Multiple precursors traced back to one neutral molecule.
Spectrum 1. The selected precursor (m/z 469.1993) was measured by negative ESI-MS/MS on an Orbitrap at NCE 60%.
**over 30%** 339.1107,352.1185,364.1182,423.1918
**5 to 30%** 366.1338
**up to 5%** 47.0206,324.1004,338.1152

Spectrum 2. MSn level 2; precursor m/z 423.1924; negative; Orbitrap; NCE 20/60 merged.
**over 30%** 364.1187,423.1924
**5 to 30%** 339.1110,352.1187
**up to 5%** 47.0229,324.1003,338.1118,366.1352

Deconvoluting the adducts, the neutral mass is 424.2011 from 469.1993 as [M+HCOO]-; 424.1997 from 423.1924 as [M-H]-.
- Predicted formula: C25H24N6O
- Which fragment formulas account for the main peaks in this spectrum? from the [M-H]- precursor, 366.1352 C22H16N5O-, 364.1187 C22H14N5O-, 352.1187 C21H14N5O-, 339.1110 C20H13N5O-, 324.1003 C20H12N4O-
- Canonical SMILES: c1c(-c2nc3ccc(N4CCN(C)CC4)cc3[nH]2)ccc2nc(-c3cccc(O)c3)[nH]c12
- Name: meta-Hoechst
